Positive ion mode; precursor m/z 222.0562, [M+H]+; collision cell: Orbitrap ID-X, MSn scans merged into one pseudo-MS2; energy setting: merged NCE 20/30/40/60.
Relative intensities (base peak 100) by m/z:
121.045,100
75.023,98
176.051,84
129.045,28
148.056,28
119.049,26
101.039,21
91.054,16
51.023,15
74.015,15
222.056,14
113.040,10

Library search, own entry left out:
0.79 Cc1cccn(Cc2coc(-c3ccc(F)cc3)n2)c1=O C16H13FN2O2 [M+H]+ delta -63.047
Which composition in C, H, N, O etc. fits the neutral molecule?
C11H8FNO3
Fragment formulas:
176.051 C10H7FNO+, 148.056 C9H7FN+, 75.023 C6H3+, 74.015 C6H2+
Which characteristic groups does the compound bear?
carboxylic acid; benzene ring; aryl fluoride
Structure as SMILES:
O=C(O)Cc1coc(-c2ccc(F)cc2)n1
